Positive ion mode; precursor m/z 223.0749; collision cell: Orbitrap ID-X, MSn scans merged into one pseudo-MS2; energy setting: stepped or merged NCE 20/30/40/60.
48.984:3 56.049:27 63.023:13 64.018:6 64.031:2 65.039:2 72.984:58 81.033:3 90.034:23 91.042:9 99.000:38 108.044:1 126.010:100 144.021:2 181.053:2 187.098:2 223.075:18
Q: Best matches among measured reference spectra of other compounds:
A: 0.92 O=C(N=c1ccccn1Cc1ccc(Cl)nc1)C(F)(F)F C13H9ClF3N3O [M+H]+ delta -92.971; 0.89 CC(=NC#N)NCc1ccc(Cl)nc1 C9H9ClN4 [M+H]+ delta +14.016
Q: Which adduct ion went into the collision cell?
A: [M+H]+
Q: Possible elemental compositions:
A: C5H8F2N6O2 (-0.3 ppm), C7H11F5O2 (-1.3 ppm), C10H11ClN4 (+1.8 ppm), C7H12ClFN4O (-3.3 ppm); 9 CHNOPSFCl formulas within 5 ppm
Q: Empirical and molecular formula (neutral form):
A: C10H11ClN4
Q: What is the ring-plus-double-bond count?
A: 7
Q: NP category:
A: Alkaloids / Nicotinic acid alkaloids / Pyridine alkaloids
Q: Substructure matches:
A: nitrile; pyridine; aryl chloride
Q: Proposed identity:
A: Acetamiprid
Q: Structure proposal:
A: CC(=NC#N)N(C)Cc1ccc(Cl)nc1
